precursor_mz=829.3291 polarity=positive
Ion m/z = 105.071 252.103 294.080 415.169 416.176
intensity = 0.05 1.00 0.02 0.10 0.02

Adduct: [2M+H]+
Formula: C22H26N2O4S
Precursor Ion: C44H53N4O8S2+
Fragments: 415.169 C22H27N2O4S+, 252.103 C16H14NO2+, 105.071 C8H9+
Smiles: Cc1cccc(CNC(=O)c2ccc(C(=O)N3CCCC(S(C)(=O)=O)C3)cc2)c1
Name: 4-(3-methanesulfonylpiperidine-1-carbonyl)-N-[(3-methylphenyl)methyl]benzamide
Instrument: Bruker timsTOF Pro 2
Collision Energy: 60 eV
Ccs: 274.4
